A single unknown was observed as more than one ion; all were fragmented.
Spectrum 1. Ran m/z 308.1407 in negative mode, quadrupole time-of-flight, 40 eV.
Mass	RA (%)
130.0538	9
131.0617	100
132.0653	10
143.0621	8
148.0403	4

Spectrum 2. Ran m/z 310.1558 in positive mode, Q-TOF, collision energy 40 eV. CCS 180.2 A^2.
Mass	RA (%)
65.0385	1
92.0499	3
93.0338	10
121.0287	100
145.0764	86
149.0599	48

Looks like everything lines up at 309.1480 from 308.1407 as [M-H]-; 309.1485 from 310.1558 as [M+H]+ neutral.
Formula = C18H19N3O2
Fragments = from the [M-H]- precursor, 148.0403 C8H6NO2-; 143.0621 C9H7N2-; 131.0617 C8H7N2-; 130.0538 C8H6N2-
Smiles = CCOc1ccc(C(=O)NCCc2nc3ccccc3[nH]2)cc1
